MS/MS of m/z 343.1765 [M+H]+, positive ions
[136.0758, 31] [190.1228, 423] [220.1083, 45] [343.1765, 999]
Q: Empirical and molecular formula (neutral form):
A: C18H22N4O3
Q: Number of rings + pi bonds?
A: 10
Q: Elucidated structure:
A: COc1ccccc1N1CCC(NC(=O)c2ccc(=O)n(C)n2)CC1
Q: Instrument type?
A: Orbitrap ID-X
Q: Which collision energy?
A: NCE 20%
